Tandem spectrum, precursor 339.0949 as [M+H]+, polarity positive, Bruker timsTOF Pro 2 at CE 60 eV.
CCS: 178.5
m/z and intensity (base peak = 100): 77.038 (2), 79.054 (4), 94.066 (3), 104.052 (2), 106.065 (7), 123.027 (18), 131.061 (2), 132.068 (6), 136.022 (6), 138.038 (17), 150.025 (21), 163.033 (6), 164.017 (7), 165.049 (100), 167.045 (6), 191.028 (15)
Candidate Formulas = C14H18N4O2S2 (+1.5 ppm), C9H19FO12 (+4.6 ppm), C8H18ClF3N6OS (-8.0 ppm), C10H16ClFN6O4 (-8.7 ppm), C25H10N2 (+9.5 ppm); 101 CHNOPSFCl formulas within 10 ppm
Formula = C14H18N4O2S2
Precursor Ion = C14H19N4O2S2+
Diagnostic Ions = 77.038 = phenyl
Groups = amide; urea; thioether; benzene ring; thiazole
Smiles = CSCCC(NC(N)=O)C(=O)Nc1nc2c(C)cccc2s1
